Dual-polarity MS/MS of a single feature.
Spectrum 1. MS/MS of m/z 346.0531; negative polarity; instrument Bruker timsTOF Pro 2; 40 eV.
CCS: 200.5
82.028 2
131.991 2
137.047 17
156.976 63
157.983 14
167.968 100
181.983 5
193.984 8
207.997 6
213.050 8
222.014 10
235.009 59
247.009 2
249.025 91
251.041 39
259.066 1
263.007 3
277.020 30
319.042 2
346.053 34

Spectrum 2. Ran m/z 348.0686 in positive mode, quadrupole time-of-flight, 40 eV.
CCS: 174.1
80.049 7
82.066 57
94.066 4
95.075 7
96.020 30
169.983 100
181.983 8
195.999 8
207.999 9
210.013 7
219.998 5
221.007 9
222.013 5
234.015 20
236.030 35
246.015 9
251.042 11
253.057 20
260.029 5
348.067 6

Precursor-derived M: 347.0604 from 346.0531 as [M-H]-, 347.0613 from 348.0686 as [M+H]+.
Question: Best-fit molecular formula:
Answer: C15H14ClN5OS
Question: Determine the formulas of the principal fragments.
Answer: from the [M-H]- precursor, 251.041 C12H12ClN2S-, 249.025 C12H10ClN2S-, 235.009 C11H8ClN2S-, 167.968 C7H3ClNS-, 137.047 C5H5N4O-
Question: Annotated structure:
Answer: O=C(c1c[nH]nn1)N1CCC(c2nc3cc(Cl)ccc3s2)CC1
Question: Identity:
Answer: 5-chloro-2-[1-(1H-1,2,3-triazole-4-carbonyl)piperidin-4-yl]-1,3-benzothiazole
